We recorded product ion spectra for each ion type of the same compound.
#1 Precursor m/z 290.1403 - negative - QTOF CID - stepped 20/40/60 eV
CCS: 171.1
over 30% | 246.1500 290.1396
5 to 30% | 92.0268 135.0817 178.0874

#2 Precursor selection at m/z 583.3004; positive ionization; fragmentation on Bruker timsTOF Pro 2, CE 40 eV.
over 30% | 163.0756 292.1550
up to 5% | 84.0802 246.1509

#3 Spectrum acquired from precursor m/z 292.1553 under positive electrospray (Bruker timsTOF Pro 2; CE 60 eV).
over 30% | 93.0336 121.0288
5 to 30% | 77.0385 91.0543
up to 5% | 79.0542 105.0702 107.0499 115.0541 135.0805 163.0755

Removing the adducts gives 291.1476 from 290.1403 as [M-H]-, 291.1466 from 583.3004 as [2M+H]+, 291.1480 from 292.1553 as [M+H]+.
{"formula": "C16H21NO4", "fragments": "from the [M-H]- precursor, 246.1500 C15H20NO2-; 178.0874 C10H12NO2-; 135.0817 C9H11O-; 92.0268 C6H4O-", "smiles": "c1ccc(C(=O)N2CCC(C)(C(=O)O)C2)cc1OCCC"}
